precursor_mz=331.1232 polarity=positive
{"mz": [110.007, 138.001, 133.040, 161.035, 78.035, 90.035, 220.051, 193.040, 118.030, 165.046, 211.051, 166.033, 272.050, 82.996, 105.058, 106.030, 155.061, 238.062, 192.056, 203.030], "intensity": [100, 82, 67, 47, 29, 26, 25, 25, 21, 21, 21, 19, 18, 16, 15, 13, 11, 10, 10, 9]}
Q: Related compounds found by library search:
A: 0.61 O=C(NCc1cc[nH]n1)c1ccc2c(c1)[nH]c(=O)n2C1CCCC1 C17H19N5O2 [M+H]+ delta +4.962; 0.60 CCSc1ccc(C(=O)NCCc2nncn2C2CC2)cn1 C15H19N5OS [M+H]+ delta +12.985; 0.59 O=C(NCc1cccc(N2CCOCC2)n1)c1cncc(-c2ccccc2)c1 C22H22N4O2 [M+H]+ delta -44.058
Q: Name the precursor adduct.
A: [M+H]+
Q: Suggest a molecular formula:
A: C16H18N4O2S
Q: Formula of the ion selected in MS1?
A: C16H19N4O2S+
Q: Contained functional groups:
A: amide, urea, thioether, benzene ring, pyridine
Q: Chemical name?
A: 6-(ethylsulfanyl)-N-{3-[(methylcarbamoyl)amino]phenyl}pyridine-3-carboxamide
Q: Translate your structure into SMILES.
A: CCSc1ccc(C(=O)Nc2cccc(NC(=O)NC)c2)cn1
Q: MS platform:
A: Bruker timsTOF Pro 2
Q: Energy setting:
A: 60 eV
Q: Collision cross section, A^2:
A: 173.9
